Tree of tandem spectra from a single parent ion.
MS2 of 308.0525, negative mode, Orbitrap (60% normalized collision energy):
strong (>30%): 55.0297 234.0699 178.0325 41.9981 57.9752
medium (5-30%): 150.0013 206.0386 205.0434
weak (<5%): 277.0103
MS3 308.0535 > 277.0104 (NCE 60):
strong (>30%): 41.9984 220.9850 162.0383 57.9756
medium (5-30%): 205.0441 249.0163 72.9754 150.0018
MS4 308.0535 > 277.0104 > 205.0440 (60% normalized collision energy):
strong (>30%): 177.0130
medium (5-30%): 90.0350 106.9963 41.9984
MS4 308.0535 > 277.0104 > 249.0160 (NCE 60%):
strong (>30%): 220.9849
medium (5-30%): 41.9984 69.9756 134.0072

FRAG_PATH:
C13H14N3O2S2- -(CH5N)-> C12H9N2O2S2- -(C2OS)-> C10H9N2OS-
C13H14N3O2S2- -(CH5N)-> C12H9N2O2S2- -(CO)-> C11H9N2OS2-
How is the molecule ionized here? [M-H]-
Formula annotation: C13H15N3O2S2
Structure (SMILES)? N(C)C(=O)CSc1nc2sc3c(c2c(=O)[nH]1)CCCC3
